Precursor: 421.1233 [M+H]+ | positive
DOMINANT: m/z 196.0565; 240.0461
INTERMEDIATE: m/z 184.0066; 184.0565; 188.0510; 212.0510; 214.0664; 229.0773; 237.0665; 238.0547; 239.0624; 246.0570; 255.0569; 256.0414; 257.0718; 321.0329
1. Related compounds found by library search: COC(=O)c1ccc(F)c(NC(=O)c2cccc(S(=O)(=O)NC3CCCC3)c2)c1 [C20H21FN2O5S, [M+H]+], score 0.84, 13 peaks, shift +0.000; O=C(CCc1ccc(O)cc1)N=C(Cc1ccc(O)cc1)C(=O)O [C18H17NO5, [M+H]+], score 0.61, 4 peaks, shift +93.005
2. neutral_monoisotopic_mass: 420.1155
3. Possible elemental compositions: C12H23ClF2N6O4S (+0.5 ppm), C20H21FN2O5S (+1.2 ppm), C12H26ClN4O8P (-3.9 ppm); 233 CHNOPSFCl formulas within 10 ppm
4. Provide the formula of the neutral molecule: C20H21FN2O5S
5. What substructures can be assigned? ester, amide, methoxy, sulfonamide, benzene ring, aryl fluoride
6. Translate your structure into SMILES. O(C)C(=O)c1cc(NC(=O)c2cccc(S(=O)(=O)NC3CCCC3)c2)ccc1F
7. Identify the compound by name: methyl 5-[3-(cyclopentylsulfamoyl)benzamido]-2-fluorobenzoate
8. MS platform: Bruker timsTOF Pro 2
9. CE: 40 eV
10. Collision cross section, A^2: 187.2
